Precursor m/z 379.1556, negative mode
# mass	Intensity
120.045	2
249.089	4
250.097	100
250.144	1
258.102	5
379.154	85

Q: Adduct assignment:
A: [M-H]-
Q: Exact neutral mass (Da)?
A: 380.1637
Q: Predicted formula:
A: C24H20N4O
Q: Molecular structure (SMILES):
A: O=C(NC(Cc1c[nH]c2ccccc12)c1nc2ccccc2[nH]1)c1ccccc1
Q: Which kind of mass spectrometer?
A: Orbitrap ID-X
Q: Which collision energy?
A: NCE 20%
